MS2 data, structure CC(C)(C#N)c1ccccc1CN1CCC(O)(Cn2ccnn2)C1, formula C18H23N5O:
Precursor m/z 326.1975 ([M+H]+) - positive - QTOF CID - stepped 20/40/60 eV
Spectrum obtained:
|ProductMz|norm. int.|
|:-:|:-:|
|82.0653|4|
|91.0549|24|
|115.0550|16|
|116.0584|14|
|117.0622|16|
|129.0707|5|
|130.0674|4|
|131.0862|24|
|141.0700|4|
|142.0664|7|
|143.0738|37|
|158.0972|73|
|160.1117|8|
|239.1547|9|
|241.1702|6|
|326.1982|100|
Collision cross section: 172.8
